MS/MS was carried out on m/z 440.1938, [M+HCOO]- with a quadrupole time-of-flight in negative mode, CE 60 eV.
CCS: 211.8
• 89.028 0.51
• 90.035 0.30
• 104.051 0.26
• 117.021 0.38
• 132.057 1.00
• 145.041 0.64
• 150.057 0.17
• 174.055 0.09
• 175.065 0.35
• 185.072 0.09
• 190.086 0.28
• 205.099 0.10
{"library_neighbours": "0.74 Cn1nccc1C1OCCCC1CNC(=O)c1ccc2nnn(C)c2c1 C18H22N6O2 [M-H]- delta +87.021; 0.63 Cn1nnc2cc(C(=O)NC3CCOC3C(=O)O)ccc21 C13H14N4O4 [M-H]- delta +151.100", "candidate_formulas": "C21H25N5O3 (-0.4 ppm), C16H25F4N5O2 (+2.9 ppm), C15H27F2N5O5 (-6.1 ppm), C13H26FN7O6 (+6.9 ppm); 65 CHNOPSFCl formulas within 10 ppm", "formula": "C21H25N5O3", "fragments": "190.086 C11H12NO2-, 175.065 C8H7N4O-, 150.057 C8H8NO2-, 145.041 C8H5N2O-, 132.057 C7H6N3-, 104.051 C7H6N-, 90.035 C6H4N-, 89.028 C6H3N-", "smiles": "COc1cc(OC)cc(N2CCC(CNC(=O)c3ccc4c(c3)nnn4C)C2)c1"}
